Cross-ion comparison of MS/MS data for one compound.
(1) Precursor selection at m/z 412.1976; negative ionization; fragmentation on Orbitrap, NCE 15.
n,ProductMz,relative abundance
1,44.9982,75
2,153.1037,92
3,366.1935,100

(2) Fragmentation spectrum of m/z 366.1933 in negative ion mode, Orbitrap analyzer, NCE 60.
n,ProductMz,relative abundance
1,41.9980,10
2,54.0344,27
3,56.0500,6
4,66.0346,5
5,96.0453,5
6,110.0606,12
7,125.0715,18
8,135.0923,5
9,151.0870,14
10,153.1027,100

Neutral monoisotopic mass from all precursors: 367.1994 from 412.1976 as [M+HCOO]-; 367.2006 from 366.1933 as [M-H]-.
formula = C20H25N5O2
fragments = from the [M-H]- precursor, 153.1027 C8H13N2O-, 151.0870 C8H11N2O-, 125.0715 C6H9N2O-, 110.0606 C6H8NO-, 54.0344 C3H4N-
smiles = O=C(NC1CC1)C1CCCN1C(=O)NCc1cnn(Cc2ccccc2)c1
